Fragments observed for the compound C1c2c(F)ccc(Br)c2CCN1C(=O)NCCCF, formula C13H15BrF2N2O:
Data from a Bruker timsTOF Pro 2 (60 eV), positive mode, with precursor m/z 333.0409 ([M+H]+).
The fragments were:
177.0591;347 C10H8FNO+|176.0513;225 C10H7FNO+|159.0502;213|150.0479;372|148.0564;487|
134.0531;1000 C9H7F+|133.0454;821|122.0532;385 C8H7F+
